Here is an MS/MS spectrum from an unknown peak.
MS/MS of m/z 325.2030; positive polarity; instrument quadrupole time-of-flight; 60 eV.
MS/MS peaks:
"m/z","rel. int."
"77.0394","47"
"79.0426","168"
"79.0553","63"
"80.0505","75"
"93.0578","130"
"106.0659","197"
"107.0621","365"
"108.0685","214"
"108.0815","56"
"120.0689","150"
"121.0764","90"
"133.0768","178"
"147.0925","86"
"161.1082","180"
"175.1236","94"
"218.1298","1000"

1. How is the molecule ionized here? [M+H]+
2. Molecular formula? C19H24N4O
3. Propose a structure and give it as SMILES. CCc1ccnc(C(=O)NCC2CCN(c3ccncc3)CC2)c1
